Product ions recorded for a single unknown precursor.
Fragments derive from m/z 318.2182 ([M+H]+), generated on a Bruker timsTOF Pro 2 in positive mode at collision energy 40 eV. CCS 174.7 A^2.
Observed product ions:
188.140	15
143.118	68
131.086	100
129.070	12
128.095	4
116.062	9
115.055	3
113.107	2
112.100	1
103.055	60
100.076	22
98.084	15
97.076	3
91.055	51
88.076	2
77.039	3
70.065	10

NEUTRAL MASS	317.2103
DIAGNOSTIC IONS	77.039 = phenyl
FORMULA	C18H27N3O2
RDBE	7
GROUPS	amide; alcohol; tertiary amine; benzene ring; piperazine
SMILES	O=C(CN1CCN(CCO)CC1)NC1(c2ccccc2)CCC1
